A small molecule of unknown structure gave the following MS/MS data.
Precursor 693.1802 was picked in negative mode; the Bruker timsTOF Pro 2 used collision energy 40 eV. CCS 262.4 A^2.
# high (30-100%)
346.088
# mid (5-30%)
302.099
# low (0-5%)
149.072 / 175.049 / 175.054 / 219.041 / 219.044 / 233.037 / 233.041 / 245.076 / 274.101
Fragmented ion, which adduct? [2M-H]-
Monoisotopic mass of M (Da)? 347.0940
What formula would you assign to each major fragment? 219.041 C10H7N2O4-
Formula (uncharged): C16H17N3O4S
Functional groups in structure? carboxylic acid, amide, benzene ring, thiazole
What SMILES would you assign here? CC(C)c1ncc(C(=O)Nc2ccc(C(=O)NCC(=O)O)cc2)s1
